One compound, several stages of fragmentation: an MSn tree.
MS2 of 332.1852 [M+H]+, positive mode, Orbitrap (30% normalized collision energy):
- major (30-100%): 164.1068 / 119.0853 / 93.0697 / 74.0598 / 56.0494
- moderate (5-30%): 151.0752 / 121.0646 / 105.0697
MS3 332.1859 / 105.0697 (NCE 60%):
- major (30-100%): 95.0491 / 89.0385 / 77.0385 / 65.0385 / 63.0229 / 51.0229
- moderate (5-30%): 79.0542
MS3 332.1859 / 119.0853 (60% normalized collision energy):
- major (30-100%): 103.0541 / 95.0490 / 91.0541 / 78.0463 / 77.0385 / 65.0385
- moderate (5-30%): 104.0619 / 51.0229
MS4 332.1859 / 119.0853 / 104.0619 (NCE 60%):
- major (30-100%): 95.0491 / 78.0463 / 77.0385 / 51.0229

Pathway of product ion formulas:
C19H26NO4+, minus C11H17NO4 gives C8H9+
C19H26NO4+, minus C10H15NO4 gives C9H11+, minus CH3 gives C8H8+
Empirical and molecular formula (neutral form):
C19H25NO4
2D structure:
CCc1ccccc1CC(=O)NC1CCOC2(C1)CC(C(=O)O)C2
